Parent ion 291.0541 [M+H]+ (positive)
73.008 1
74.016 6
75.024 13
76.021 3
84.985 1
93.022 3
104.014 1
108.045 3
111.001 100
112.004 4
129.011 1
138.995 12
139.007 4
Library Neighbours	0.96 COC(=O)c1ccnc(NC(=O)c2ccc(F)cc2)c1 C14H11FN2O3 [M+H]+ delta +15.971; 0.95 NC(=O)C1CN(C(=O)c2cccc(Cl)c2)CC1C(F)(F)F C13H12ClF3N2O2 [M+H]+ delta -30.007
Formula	C14H11ClN2O3
Fragments	138.995 C7H4ClO+, 111.001 C6H4Cl+, 75.024 C6H3+
Name	methyl 2-(3-chlorobenzamido)pyridine-4-carboxylate
Smiles	COC(=O)c1ccnc(NC(=O)c2cccc(Cl)c2)c1
Instrument	Bruker timsTOF Pro 2
Collision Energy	60 eV
Ccs	167.1
